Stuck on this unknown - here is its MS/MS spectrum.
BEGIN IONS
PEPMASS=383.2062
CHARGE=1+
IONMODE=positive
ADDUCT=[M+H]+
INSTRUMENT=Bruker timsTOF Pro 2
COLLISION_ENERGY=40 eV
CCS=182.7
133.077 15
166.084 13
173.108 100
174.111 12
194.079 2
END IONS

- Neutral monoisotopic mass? 382.1980
- Best-matching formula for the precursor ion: C19H26F3N4O+
- Assign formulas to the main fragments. 173.108 C11H13N2+, 166.084 C7H11F3N+, 133.077 C8H9N2+
- What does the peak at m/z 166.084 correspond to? C7H11F3N+
- Which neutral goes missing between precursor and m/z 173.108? C8H13F3N2O
- Neutral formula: C19H25F3N4O
- RDB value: 8
- Functional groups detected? amide; tertiary amine; benzene ring; piperidine; imidazole; trifluoromethyl
- What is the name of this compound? N-[2-(1-methyl-1H-1,3-benzodiazol-2-yl)propan-2-yl]-1-(2,2,2-trifluoroethyl)piperidine-3-carboxamide
- Structure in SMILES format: Cn1c(C(C)(C)NC(=O)C2CCCN(CC(F)(F)F)C2)nc2ccccc21
